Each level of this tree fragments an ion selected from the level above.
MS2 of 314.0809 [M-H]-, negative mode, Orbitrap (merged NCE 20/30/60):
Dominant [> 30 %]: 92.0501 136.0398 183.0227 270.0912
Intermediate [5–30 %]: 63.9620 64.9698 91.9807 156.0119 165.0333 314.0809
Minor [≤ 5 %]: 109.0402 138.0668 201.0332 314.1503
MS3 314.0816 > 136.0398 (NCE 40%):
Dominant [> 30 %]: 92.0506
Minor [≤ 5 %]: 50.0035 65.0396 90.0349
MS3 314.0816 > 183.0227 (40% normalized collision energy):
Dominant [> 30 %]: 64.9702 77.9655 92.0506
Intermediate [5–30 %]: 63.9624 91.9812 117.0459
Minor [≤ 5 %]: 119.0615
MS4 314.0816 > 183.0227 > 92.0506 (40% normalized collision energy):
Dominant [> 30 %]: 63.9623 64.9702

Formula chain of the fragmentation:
C12H16N3O5S- -(C5H10N2O3S)-> C7H6NO2-
C12H16N3O5S- -(C5H9NO3)-> C7H7N2O2S- -(CHNO2S)-> C6H6N-
Suggest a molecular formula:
C12H17N3O5S
Annotation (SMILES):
O=C(O)c1cccc(CCNS(=O)(=O)N2CCOCC2)n1
